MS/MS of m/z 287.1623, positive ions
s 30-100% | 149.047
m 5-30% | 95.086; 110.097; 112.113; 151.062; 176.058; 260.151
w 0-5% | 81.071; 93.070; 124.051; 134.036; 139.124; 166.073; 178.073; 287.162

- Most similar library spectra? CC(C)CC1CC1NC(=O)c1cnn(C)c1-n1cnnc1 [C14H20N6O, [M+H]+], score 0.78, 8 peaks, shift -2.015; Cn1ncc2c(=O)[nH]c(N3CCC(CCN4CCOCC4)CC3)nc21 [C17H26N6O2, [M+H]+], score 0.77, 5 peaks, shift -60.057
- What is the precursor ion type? [M+H]+
- Candidate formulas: C14H18N6O (+2.8 ppm), C8H20F2N6O3 (-5.1 ppm), C9H24FN4O3P (-6.9 ppm), C11H22N6OS (-8.9 ppm); 20 CHNOPSFCl formulas within 10 ppm
- Elemental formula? C14H18N6O
- Assign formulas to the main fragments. 178.073 C7H8N5O+, 176.058 C7H6N5O+, 112.113 C7H14N+, 110.097 C7H12N+, 95.086 C7H11+
- What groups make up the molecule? amide, pyrrolidine, pyrazole
- Output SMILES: C1CCC2CN(C(=O)c3cnn(C)c3-n3cnnc3)CC12
- Instrument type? Bruker timsTOF Pro 2
- Which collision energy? 40 eV
- Collision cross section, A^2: 171.2
